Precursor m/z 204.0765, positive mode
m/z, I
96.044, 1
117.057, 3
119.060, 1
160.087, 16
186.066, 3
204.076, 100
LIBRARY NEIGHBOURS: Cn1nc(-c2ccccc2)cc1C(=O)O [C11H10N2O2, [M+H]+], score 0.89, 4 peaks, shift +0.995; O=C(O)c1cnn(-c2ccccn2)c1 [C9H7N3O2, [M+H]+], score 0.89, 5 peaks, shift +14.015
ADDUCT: [M+H]+
FORMULA: C10H9N3O2
NEUTRAL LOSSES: CO2 (carbon dioxide) to 160.087
GROUPS: carboxylic acid; pyridine; pyrazole
SMILES: Cc1c(C(=O)O)cnn1-c1ccccn1
INSTRUMENT: Orbitrap ID-X
COLLISION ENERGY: 20% (normalized)
